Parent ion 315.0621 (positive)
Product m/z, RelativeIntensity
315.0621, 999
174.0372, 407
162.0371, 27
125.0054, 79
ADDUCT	[M+H]+
FORMULA	C16H14N2OS2
FRAGMENTS	174.0372 C10H8NS+, 125.0054 C6H5OS+
SMILES	O=C(NCc1cccnc1-c1cccs1)c1cc(C)cs1
INSTRUMENT	Orbitrap ID-X
COLLISION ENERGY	NCE 20%
